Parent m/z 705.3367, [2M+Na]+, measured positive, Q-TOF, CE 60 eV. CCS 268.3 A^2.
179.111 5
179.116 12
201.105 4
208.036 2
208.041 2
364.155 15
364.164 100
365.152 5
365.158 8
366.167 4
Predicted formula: C19H23N3O3
Can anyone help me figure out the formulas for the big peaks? 364.164 C19H23N3NaO3+; 179.116 C8H16N2NaO+
Structure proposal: O=C(Cc1coc(-c2ccccc2)n1)NCC1CN2CCCC2CO1
